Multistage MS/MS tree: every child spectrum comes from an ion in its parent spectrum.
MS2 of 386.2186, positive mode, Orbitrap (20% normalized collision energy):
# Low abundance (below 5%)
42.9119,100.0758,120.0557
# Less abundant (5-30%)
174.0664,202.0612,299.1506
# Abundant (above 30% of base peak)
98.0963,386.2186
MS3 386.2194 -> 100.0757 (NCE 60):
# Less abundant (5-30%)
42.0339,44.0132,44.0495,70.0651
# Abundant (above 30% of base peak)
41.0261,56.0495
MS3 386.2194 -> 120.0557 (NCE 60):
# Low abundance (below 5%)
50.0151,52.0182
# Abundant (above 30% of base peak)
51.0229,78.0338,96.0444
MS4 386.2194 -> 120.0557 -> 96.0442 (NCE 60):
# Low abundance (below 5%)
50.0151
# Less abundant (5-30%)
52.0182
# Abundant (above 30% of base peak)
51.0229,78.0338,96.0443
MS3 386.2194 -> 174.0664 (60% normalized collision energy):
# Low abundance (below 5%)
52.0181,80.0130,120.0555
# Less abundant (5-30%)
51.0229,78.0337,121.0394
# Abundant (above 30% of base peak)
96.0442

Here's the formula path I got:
C20H28N5O3+ -(C15H18N4O2)-> C5H10NO+
C20H28N5O3+ -(C14H22N2O3)-> C6H6N3+
C20H28N5O3+ -(C11H20N2O2)-> C9H8N3O+
Q: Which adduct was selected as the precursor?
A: [M+H]+
Q: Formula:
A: C20H27N5O3
Q: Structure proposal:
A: O=C(CCc1nc(-c2ccccn2)no1)N1CCC(CN2CCOCC2)CC1
